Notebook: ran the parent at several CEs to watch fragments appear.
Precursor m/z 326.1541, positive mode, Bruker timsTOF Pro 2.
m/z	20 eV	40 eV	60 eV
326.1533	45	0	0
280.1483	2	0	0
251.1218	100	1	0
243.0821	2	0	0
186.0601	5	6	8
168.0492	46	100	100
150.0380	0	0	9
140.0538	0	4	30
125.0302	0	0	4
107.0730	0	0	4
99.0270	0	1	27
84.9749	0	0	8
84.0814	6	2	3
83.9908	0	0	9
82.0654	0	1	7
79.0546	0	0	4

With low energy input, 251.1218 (C13H19N2OS+) is the prominent product ion; with high energy input, 168.0492 (C8H10NOS+) is.
ADDUCT	[M+H]+
FRAGMENTS	251.1218 C13H19N2OS+; 168.0492 C8H10NOS+; 140.0538 C7H10NS+
FORMULA	C15H23N3O3S
SMILES	CC(C)Cc1nc(C(=O)N2CCC(C)(NCC(=O)O)C2)cs1
